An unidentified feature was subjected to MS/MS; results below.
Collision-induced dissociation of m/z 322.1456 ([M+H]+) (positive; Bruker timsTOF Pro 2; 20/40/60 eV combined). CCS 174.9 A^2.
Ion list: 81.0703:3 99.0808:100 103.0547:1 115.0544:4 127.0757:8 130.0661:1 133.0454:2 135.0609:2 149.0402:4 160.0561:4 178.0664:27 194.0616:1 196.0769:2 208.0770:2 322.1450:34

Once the [M+H]+ adduct is accounted for, M = 322.1456 - 1.0073 = 321.1383 Da.
36 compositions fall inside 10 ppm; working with C17H20FNO4 (+2.1 ppm; RDBE 8).
So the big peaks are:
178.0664 C10H9FNO+, loss of C7H12O3
160.0561 C10H7FN+, loss of C7H14O4
127.0757 C7H11O2+, loss of C10H10FNO2
115.0544 C9H7+, loss of C8H14FNO4
99.0808 C6H11O+, loss of C11H10FNO3
Solution: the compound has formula C17H20FNO4 and SMILES Fc1cc2c(cc1C(=O)O)CN(C(=O)C1(C)CCCOC1)CC2.
